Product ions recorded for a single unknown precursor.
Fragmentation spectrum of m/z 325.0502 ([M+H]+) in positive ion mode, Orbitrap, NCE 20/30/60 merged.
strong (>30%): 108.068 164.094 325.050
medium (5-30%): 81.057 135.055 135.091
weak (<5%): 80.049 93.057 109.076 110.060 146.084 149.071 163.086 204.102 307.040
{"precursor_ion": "C15H15Cl2N2O2+", "neutral_losses": "H2O (water) to 307.040", "formula": "C15H14Cl2N2O2", "rdbe": "9", "smiles": "Cc1ccnc(NC(=O)C(C)Oc2ccc(Cl)cc2Cl)c1"}
